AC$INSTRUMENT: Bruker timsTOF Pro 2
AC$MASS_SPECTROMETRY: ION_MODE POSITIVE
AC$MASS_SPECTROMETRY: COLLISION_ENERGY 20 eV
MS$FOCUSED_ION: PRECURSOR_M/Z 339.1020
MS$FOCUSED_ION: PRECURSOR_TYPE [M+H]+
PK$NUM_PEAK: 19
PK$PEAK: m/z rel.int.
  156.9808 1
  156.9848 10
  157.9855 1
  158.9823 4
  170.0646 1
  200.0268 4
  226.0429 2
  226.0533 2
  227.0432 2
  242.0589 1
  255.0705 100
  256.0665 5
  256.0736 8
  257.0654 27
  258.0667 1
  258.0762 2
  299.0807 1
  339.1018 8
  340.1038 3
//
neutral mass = 338.0946
candidate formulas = C12H19FN2O6S (-0.2 ppm), C15H16ClFN4O2 (+0.4 ppm), C12H22N2O5S2 (-6.8 ppm); 93 CHNOPSFCl formulas within 10 ppm
formula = C15H16ClFN4O2
fragments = 255.0705 C12H13ClFN2O+, 200.0268 C9H8ClFNO+, 156.9848 C7H3ClFO+
smiles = Cc1nc(CN2CCN(C(=O)c3ccc(Cl)c(F)c3)CC2)no1
